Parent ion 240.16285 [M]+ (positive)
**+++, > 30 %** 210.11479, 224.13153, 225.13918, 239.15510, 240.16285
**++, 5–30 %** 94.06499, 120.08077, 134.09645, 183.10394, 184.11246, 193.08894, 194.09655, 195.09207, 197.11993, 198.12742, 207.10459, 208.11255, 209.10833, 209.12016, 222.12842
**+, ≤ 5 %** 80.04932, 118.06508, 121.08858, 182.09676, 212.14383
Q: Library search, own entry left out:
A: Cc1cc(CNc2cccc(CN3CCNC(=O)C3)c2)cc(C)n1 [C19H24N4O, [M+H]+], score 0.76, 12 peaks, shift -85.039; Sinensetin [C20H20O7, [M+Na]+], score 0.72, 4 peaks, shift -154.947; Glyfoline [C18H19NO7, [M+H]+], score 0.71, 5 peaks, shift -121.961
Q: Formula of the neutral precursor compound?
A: C16H20N2
Q: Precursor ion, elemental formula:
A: C16H20N2+
Q: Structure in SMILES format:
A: Cc1cc(-c2cc(C)c(N)c(C)c2)cc(C)c1N
Q: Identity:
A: 3,3',5,5'-Tetramethylbenzidine
Q: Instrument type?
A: Orbitrap ID-X
Q: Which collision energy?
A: NCE 60
